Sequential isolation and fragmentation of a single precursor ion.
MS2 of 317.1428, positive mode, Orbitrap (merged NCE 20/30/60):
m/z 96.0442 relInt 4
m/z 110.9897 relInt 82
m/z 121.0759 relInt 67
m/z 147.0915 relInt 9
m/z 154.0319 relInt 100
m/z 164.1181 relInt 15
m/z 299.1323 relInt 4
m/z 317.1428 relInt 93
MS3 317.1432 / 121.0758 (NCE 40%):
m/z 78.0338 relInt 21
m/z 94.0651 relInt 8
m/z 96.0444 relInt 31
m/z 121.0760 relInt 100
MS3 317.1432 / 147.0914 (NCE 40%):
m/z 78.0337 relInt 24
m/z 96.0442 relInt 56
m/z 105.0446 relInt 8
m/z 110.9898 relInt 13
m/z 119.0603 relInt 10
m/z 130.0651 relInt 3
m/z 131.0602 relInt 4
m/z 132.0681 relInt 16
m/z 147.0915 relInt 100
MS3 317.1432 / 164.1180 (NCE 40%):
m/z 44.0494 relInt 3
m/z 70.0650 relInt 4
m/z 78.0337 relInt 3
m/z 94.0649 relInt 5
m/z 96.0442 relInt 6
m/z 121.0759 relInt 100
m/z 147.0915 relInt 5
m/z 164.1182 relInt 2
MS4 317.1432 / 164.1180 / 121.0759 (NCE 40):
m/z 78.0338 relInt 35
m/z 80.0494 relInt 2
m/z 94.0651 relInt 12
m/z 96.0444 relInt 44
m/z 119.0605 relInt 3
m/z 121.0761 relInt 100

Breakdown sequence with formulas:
C16H21N4OS+, minus C9H12N2OS gives C7H9N2+
C16H21N4OS+, minus C7H10N2OS gives C9H11N2+
C16H21N4OS+, minus C7H7NOS gives C9H14N3+, minus C2H5N gives C7H9N2+
{"adduct": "[M+H]+", "formula": "C16H20N4OS", "smiles": "O=C(NCCN1CCN(c2ccccn2)CC1)c1cccs1"}
